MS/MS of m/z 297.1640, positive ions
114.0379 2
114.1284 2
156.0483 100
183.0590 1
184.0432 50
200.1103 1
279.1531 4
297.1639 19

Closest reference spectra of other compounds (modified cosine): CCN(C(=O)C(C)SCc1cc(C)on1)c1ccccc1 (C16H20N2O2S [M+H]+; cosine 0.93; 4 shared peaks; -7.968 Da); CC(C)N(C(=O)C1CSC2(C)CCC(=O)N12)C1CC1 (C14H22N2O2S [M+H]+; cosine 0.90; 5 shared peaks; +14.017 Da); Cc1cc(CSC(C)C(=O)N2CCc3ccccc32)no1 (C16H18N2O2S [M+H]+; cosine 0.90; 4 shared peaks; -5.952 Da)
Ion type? [M+H]+
Based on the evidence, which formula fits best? C15H24N2O2S
Give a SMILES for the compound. Cc1cc(CSC(C)C(=O)NCC2CCCCC2)no1
Which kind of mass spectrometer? Bruker timsTOF Pro 2
Collision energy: 20 eV
CCS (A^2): 175.7
